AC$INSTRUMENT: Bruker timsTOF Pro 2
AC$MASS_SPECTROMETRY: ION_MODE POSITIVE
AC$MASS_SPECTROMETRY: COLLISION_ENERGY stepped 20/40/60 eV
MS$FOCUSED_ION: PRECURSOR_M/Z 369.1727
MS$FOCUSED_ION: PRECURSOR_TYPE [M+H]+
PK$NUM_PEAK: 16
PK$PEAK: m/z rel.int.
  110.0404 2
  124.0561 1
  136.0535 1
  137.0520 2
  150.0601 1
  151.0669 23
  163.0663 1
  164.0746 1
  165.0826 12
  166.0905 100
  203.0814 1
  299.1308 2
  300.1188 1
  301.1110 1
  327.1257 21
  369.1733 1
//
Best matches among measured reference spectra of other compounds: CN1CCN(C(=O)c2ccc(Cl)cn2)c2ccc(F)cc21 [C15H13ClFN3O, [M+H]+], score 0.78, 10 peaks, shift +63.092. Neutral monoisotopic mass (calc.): 368.1649. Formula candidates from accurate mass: C20H21FN4O2 (+1.5 ppm), C17H27F3O3S (+5.8 ppm), C15H27F2N2O4P (-6.0 ppm), C18H20F4N4 (+8.2 ppm), C25H21FN2 (-9.4 ppm); 72 CHNOPSFCl formulas within 10 ppm. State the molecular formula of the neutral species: C20H21FN4O2. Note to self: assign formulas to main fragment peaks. 327.1257 C17H16FN4O2+, 166.0905 C9H11FN2+, 151.0669 C8H8FN2+. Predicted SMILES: Cc1cc(C(=O)N2CCN(C)c3cc(F)ccc32)c2c(C(C)C)noc2n1.
